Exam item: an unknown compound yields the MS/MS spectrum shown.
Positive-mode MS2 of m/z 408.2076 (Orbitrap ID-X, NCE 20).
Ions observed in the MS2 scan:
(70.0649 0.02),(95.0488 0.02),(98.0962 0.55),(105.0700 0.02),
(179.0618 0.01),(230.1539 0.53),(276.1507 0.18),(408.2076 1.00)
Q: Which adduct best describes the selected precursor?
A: [M+H]+
Q: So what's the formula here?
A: C24H26FN3O2
Q: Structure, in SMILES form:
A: Cc1cccc(CC(=O)N2CCC(Cn3c(C)nc4cc(F)ccc4c3=O)CC2)c1
